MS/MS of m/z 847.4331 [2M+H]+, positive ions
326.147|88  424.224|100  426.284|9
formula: C22H28F3N3O2
precursor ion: C44H57F6N6O4+
fragments: 326.147 C19H18F2N3+
groups: amide, benzene ring, indole, piperidine, trifluoromethyl
smiles: CCC(CC)C(=O)N1CCC(NC(=O)c2cc3cc(C(F)(F)F)ccc3n2C)CC1
instrument: Bruker timsTOF Pro 2
collision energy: 60 eV
ccs: 277.8
